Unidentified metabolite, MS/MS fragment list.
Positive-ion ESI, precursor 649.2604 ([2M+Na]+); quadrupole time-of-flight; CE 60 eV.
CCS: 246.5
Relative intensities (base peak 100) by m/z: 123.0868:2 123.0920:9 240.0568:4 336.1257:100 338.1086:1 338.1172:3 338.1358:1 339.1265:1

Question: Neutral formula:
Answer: C16H19N5S
Question: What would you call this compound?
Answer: 3-{[2-(3,5-dimethyl-1H-pyrazol-1-yl)ethyl]sulfanyl}-4-methyl-5-phenyl-4H-1,2,4-triazole
Question: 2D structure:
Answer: Cc1cc(C)n(CCSc2nnc(-c3ccccc3)n2C)n1
